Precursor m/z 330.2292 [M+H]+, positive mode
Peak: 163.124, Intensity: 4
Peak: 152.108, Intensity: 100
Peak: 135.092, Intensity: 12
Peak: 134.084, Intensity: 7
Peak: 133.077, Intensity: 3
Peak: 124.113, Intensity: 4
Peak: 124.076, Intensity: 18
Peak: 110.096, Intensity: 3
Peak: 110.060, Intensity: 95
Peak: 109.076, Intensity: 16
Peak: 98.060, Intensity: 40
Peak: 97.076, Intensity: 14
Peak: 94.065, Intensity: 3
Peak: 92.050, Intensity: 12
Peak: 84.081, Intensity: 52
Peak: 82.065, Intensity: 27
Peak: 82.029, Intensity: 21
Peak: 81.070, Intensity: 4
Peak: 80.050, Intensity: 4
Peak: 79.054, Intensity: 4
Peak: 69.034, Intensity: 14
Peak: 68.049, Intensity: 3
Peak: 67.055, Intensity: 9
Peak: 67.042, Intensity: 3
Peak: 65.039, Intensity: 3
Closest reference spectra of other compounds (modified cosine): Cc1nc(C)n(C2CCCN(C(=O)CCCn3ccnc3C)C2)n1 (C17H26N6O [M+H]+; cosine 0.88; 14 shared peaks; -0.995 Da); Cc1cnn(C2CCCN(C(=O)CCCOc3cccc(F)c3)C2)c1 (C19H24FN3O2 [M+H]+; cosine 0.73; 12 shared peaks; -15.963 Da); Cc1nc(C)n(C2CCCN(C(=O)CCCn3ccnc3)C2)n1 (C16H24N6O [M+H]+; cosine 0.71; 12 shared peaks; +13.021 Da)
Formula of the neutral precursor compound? C18H27N5O
Total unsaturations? 8
Top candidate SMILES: Cc1cc(C)n(CC2CCCN2C(=O)CCCn2ccnc2C)n1
MS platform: Bruker timsTOF Pro 2
Which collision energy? 60 eV
Collision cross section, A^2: 171.4
